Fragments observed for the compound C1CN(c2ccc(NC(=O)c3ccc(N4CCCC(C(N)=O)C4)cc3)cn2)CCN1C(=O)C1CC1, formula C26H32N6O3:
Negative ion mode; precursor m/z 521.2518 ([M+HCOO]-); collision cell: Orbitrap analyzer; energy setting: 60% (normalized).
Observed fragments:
	41.9980(35)
	112.0763(28)
	160.0510(38)
	245.1402(27)
	362.1620(25)
	376.1778(100)
	432.2405(35)
	475.2471(31)
